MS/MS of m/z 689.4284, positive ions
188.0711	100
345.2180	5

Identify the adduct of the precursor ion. [2M+H]+
neutral_monoisotopic_mass: 344.2100
Which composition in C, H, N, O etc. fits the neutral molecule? C20H28N2O3
Count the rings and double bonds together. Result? 8
Assigned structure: CC(C)(C)C1CCN(C(=O)c2ccc3c(c2)CCCC(=O)N3)CCO1
Which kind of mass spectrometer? Bruker timsTOF Pro 2
Which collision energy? 60 eV
Collision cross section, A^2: 265.1
